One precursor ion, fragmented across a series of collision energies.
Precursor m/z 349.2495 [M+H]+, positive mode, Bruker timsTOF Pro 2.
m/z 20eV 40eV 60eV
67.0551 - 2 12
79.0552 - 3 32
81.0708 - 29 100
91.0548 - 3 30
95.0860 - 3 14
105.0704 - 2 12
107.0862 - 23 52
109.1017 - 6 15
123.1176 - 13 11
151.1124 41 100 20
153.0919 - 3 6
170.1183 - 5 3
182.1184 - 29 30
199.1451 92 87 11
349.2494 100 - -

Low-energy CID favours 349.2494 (C20H33N2O3+), whereas high-energy CID favours 81.0708 (C6H9+).
What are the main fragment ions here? 199.1451 C10H19N2O2+; 182.1184 C10H16NO2+; 151.1124 C10H15O+; 123.1176 C9H15+; 109.1017 C8H13+; 107.0862 C8H11+; 105.0704 C8H9+; 95.0860 C7H11+. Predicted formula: C20H32N2O3. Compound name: (2R,3S)-2-{1-[2-(4,4-dimethylcyclohexylidene)acetyl]piperidin-4-yl}oxolane-3-carboxamide. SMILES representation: CC1(C)CCC(=CC(=O)N2CCC(C3OCCC3C(N)=O)CC2)CC1.
